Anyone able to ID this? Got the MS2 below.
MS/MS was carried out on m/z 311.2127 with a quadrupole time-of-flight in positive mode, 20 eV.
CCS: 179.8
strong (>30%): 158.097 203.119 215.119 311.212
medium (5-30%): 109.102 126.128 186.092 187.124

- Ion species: [M+H-H2O]+
- Neutral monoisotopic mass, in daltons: 328.2151
- Ion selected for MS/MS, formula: C20H27N2O+
- Determine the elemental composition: C20H28N2O2
- 2D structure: CCn1cc(CC(=O)NCC(C)(O)C2CCCC2)c2ccccc21
